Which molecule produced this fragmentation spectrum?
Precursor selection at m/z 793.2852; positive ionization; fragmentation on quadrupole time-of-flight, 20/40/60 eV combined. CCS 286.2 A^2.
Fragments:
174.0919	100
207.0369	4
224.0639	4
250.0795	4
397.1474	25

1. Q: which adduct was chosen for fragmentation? [2M+H]+
2. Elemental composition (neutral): C21H18F2N4O2
3. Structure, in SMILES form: c1ccc(F)c(-n2ccc(C(=O)NC(C)c3ccc4c(c3)CCC(=O)N4)n2)c1F
